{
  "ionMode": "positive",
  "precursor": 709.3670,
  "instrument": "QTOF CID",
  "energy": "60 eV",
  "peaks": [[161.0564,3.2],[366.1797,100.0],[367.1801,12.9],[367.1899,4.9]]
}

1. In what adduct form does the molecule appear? [2M+Na]+
2. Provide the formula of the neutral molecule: C19H25N3O3
